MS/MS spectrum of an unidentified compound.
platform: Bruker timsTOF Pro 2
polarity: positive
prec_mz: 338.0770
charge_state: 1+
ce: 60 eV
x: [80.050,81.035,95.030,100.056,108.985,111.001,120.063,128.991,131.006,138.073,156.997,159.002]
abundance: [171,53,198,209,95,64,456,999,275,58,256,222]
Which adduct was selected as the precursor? [M+H]+
What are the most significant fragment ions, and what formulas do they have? 138.073 C5H10F2NO+; 131.006 C6H5ClF+; 128.991 C6H3ClF+; 120.063 C5H8F2N+; 100.056 C5H7FN+
What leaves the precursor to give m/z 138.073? C9H6ClFO2
Which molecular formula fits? C14H15ClF3NO3
RDBE: 6
Best-matching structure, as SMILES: O=C(CCOc1ccc(Cl)c(F)c1)N1CC(F)(F)CC1CO
Structure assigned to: 3-(4-chloro-3-fluorophenoxy)-1-[4,4-difluoro-2-(hydroxymethyl)pyrrolidin-1-yl]propan-1-one
